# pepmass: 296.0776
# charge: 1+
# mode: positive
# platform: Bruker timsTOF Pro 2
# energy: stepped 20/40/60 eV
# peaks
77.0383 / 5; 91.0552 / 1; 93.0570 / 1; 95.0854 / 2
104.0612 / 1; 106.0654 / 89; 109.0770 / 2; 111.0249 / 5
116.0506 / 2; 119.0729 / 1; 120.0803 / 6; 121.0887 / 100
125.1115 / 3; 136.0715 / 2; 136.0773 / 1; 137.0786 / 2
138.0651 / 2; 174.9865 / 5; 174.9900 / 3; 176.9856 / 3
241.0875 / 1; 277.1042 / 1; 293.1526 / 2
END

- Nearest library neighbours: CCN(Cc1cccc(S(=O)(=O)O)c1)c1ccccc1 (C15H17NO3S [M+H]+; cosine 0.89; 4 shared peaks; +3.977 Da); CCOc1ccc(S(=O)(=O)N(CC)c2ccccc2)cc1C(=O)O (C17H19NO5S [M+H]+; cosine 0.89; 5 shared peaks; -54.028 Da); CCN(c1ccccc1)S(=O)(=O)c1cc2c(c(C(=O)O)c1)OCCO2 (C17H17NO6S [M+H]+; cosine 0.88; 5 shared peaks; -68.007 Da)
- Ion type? [M+H]+
- exact_mass_neutral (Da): 295.0701
- Top-ranked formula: C14H17NO2S2
- Assigned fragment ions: 174.9900 C6H7O2S2+; 121.0887 C8H11N+; 120.0803 C8H10N+; 111.0249 C6H7S+; 106.0654 C7H8N+; 77.0383 C6H5+
- Motif-indicating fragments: 77.0383 = phenyl
- Name: N-(2-ethylphenyl)-2,5-dimethylthiophene-3-sulfonamide
- Tentative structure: CCc1ccccc1NS(=O)(=O)c1cc(C)sc1C
